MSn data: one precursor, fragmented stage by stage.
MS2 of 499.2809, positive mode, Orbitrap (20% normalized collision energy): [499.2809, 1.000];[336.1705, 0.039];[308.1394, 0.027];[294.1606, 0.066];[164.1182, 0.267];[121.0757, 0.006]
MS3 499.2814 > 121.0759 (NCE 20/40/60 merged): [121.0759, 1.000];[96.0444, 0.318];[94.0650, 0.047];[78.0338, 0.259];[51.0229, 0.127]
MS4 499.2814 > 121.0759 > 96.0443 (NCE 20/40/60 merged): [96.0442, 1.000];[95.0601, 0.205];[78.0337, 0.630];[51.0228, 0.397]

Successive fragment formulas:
C29H35N6O2+ -(C22H26N4O2)-> C7H9N2+
Precursor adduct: [M+H]+
Molecular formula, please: C29H34N6O2
Structure, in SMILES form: CCOc1nc2c(c(C)nn2-c2cccc(C)c2)c(C)c1CCC(=O)N1CCN(c2ccccn2)CC1
